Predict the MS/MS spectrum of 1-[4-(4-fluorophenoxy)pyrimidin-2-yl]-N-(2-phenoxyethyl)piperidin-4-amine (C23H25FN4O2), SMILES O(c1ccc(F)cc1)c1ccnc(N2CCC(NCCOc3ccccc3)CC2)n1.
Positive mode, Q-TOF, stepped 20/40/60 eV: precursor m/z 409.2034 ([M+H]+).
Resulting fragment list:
MZ	I(rel) [%]	annotation
106.040	2	C5H4N3+
132.056	2	C7H6N3+
149.052	8
160.087	3	C9H10N3+
175.067	4
189.047	33	C10H6FN2O+
203.098	3
218.073	94	C11H9FN3O+
244.089	26	C13H11FN3O+
272.120	100	C15H15FN3O+
409.204	70	C23H26FN4O2+
CCS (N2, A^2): 194.8
